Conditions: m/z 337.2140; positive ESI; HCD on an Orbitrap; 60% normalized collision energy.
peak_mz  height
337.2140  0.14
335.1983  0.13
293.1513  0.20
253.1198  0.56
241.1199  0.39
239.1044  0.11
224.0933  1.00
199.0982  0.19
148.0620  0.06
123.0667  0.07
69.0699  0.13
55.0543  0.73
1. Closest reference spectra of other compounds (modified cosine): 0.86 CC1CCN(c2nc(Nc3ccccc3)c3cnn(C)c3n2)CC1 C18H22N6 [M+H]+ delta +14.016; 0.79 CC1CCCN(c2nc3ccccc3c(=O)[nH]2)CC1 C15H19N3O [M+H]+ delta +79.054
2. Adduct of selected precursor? [M+H]+
3. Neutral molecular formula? C19H24N6
4. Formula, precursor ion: C19H25N6+
5. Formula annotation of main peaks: 253.1198 C13H13N6+; 224.0933 C12H10N5+; 55.0543 C4H7+
6. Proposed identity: 6-(3,5-dimethylpiperidin-1-yl)-1-methyl-N-phenyl-1H-pyrazolo(3,4-d)pyrimidin-4-amine
7. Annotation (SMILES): CC1CC(C)CN(c2nc(Nc3ccccc3)c3cnn(C)c3n2)C1
